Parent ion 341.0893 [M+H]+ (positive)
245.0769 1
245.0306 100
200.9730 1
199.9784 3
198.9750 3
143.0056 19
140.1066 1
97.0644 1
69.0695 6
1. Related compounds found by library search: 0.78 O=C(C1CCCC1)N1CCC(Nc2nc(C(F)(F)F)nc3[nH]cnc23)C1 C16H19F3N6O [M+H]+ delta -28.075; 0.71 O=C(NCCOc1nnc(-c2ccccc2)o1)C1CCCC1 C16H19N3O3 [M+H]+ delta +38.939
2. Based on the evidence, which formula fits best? C16H18ClFN2OS
3. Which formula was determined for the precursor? C16H19ClFN2OS+
4. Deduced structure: N1=C(SCc2c(F)cccc2Cl)N(C(=O)C2CCCC2)CC1
5. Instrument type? Orbitrap ID-X
6. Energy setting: NCE 30%
